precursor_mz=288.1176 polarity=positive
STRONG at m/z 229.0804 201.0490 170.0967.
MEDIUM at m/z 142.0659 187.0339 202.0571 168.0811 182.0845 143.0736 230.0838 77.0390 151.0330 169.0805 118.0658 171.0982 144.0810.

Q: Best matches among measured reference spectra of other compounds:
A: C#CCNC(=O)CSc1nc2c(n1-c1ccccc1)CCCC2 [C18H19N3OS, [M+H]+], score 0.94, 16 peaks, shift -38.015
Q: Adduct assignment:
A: [M+H]+
Q: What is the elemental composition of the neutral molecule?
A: C15H17N3OS
Q: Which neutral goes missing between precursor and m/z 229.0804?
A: C2H5NO
Q: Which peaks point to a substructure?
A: 77.0390 = phenyl
Q: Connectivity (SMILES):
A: NC(=O)CSc1nc2c(n1-c1ccccc1)CCCC2
Q: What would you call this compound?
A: 2-[(1-phenyl-4,5,6,7-tetrahydro-1H-1,3-benzodiazol-2-yl)sulfanyl]acetamide
Q: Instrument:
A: Bruker timsTOF Pro 2
Q: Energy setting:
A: 60 eV
